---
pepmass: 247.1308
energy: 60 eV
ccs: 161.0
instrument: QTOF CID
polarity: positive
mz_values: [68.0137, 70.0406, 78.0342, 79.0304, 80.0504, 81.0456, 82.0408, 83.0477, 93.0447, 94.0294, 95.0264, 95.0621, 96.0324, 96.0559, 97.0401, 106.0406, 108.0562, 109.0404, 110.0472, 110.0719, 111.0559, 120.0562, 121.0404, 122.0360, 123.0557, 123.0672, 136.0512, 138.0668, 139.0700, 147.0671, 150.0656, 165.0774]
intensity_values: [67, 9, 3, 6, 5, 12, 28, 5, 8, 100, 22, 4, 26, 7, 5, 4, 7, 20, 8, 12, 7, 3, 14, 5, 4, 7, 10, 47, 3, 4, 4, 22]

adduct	[M+H]+
neutral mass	246.1229
precursor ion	C11H15N6O+
fragments	138.0668 C6H8N3O+; 136.0512 C6H6N3O+; 121.0404 C6H5N2O+; 110.0719 C5H8N3+; 109.0404 C5H5N2O+; 94.0294 C5H4NO+; 82.0408 C3H4N3+; 81.0456 C4H5N2+
formula	C11H14N6O
rdbe	8
groups	pyrimidine
smiles	CCOc1cc(N2CCn3cnnc3C2)ncn1
